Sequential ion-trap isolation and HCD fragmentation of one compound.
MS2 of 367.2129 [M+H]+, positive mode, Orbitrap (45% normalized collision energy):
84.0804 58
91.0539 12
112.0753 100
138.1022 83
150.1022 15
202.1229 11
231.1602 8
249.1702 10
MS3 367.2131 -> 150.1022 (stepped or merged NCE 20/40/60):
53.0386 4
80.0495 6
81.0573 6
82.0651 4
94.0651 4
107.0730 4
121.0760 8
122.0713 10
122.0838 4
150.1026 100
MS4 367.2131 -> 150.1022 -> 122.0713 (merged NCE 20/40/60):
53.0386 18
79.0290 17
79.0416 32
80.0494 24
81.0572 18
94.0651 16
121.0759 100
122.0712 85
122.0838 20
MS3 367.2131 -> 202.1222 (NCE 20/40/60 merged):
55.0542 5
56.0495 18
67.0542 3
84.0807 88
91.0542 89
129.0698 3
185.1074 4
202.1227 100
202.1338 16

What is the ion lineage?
C21H27N4O2+ -(C13H15NO2)-> C8H12N3+ -(C2H4)-> C6H8N3+
C21H27N4O2+ -(C8H11N3O)-> C13H16NO+
Determine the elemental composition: C21H26N4O2. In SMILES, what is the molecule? Cn1nc2c(c1NC(=O)C1CCCN(C(=O)Cc3ccccc3)C1)CCC2.
